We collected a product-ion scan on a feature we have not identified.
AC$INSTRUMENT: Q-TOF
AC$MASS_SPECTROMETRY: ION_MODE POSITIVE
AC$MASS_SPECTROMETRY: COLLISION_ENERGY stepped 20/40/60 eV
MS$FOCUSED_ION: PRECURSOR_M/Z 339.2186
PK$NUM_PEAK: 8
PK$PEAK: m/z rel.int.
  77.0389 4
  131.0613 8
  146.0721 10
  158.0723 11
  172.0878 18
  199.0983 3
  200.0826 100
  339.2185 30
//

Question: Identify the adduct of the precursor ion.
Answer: [M+H]+
Question: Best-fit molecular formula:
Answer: C20H26N4O
Question: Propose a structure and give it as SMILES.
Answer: O=C(CCc1nncn1-c1ccccc1)NC1CC1C1CCCCC1
